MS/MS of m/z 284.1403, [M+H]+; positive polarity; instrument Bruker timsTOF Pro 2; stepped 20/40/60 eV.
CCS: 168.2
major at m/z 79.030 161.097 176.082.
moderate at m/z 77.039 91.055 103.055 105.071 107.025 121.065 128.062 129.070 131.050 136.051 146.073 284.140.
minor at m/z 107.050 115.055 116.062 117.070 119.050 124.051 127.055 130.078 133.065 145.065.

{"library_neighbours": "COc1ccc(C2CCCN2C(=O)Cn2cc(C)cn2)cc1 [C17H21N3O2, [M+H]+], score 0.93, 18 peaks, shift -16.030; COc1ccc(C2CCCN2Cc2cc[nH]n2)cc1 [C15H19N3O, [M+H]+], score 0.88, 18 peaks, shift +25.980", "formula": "C16H17N3O2", "diagnostic_ions": "91.055 = benzyl/tropylium", "smiles": "c1cc(OC)ccc1C1CCN(C(=O)c2cnccn2)C1"}
